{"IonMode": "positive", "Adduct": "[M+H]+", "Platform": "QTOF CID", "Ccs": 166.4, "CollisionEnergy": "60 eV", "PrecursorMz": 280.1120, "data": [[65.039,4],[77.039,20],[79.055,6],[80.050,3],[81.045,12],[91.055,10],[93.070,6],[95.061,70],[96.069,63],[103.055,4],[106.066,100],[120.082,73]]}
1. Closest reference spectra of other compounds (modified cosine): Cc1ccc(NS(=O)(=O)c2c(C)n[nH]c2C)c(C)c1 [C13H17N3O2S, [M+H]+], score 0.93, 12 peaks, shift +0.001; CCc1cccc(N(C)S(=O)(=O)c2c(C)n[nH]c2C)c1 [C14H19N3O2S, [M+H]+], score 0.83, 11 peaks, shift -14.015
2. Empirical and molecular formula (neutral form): C13H17N3O2S
3. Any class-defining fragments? 77.039 = phenyl
4. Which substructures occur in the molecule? aniline nitrogen, sulfonamide, benzene ring, pyrazole
5. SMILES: Cc1ccc(NS(=O)(=O)c2c(C)n[nH]c2C)cc1C
